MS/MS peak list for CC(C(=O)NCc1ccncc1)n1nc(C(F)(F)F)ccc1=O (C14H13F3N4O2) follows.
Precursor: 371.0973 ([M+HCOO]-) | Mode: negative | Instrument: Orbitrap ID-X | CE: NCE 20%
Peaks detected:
│ Peak m/z │ I │ annotation │
│ 44.9976 │ 66 │  │
│ 149.0085 │ 50 │  │
│ 191.0426 │ 999 │  │
│ 325.0906 │ 94 │ C14H12F3N4O2- │
